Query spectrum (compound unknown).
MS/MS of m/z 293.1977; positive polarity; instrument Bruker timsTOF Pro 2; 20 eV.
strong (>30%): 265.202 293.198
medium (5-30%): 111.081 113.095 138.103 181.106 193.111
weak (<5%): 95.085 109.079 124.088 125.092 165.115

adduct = [M+H]+
fragments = 265.202 C14H25N4O+; 138.103 C7H12N3+; 111.081 C7H11O+
formula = C15H24N4O2
smiles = CC1CC(CN2CCN(c3cnn(C)c3)C(=O)C2)CCO1
